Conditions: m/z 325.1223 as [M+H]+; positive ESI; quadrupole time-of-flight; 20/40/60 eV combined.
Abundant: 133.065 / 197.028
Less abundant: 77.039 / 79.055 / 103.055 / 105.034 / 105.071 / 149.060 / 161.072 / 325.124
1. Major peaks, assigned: 197.028 C9H9O3S+; 133.065 C9H9O+; 105.071 C8H9+; 79.055 C6H7+; 77.039 C6H5+
2. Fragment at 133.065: C9H9O+
3. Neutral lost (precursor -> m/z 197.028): C6H12N2O
4. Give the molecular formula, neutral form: C15H20N2O4S
5. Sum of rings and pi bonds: 7
6. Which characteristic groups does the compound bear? lactam, sulfonamide, benzene ring
7. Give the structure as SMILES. CC1NC(=O)CCC1NS(=O)(=O)c1ccc2c(c1)CCCO2
